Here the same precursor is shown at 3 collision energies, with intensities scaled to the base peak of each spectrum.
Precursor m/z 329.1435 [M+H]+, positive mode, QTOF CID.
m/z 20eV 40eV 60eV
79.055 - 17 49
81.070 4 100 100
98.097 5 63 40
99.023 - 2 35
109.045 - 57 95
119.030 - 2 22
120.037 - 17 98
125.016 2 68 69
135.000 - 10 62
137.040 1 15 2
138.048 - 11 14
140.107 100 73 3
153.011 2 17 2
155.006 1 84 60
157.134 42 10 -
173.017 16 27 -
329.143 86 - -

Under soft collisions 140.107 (C8H14NO+) leads; under hard collisions 81.070 (C6H9+) leads.
fragments: 173.017 C8H7ClFO+, 157.134 C8H17N2O+, 155.006 C8H5ClF+, 153.011 C8H6ClO+, 140.107 C8H14NO+, 137.040 C8H6FO+, 135.000 C8H4Cl+, 125.016 C7H6Cl+
formula: C16H22ClFN2O2
smiles: CC(=O)NC1CCC(NC(CO)c2ccc(Cl)c(F)c2)CC1
name: N-(4-{[1-(4-chloro-3-fluorophenyl)-2-hydroxyethyl]amino}cyclohexyl)acetamide
